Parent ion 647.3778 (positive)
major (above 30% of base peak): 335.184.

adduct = [2M+Na]+
formula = C18H24N4O
instrument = Bruker timsTOF Pro 2
collision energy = 40 eV
ccs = 280.2
